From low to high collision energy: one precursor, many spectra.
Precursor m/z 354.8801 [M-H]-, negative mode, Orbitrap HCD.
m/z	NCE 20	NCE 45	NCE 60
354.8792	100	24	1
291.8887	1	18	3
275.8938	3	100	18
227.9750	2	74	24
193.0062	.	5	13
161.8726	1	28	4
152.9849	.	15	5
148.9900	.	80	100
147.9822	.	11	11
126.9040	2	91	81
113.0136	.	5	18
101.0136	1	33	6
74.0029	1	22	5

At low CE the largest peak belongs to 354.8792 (C8H5ClIN2O2S-); by high CE, 148.9900 (C7H2ClN2-) is largest.
Which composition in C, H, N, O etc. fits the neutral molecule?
C8H6ClIN2O2S
Any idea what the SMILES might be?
CS(=O)(=O)c1nc2cc(I)c(Cl)cc2[nH]1
